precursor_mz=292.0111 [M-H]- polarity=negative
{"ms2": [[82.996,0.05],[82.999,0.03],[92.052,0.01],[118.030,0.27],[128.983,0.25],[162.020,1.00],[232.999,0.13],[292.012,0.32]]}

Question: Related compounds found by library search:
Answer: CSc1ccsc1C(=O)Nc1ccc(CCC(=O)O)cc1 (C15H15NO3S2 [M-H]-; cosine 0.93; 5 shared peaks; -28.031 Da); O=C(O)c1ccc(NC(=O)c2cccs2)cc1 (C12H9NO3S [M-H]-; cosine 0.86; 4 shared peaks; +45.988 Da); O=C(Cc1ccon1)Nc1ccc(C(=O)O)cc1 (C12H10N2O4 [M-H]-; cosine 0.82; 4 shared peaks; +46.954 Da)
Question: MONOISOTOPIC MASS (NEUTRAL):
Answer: 293.0180
Question: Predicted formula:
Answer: C13H11NO3S2
Question: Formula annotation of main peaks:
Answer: 232.999 C11H7NOS2-, 162.020 C8H4NO3-, 128.983 C5H5S2-, 118.030 C7H4NO-, 82.996 C4H3S-
Question: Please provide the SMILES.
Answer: CSc1ccsc1C(=O)Nc1ccc(C(=O)O)cc1
Question: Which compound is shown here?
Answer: 4-[3-(methylsulfanyl)thiophene-2-amido]benzoic acid
Question: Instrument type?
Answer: Bruker timsTOF Pro 2
Question: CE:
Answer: 20 eV
Question: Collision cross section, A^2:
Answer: 165.0
